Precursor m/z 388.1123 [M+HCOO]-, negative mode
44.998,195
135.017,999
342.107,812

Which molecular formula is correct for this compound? C15H16F3N3O3
What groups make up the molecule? amide, methoxy, benzene ring, pyrazole, trifluoromethyl
SMILES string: COc1cc(OC)cc(C(=O)NCCn2ccc(C(F)(F)F)n2)c1
Instrument: Orbitrap ID-X
Energy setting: stepped or merged NCE 15/20/60
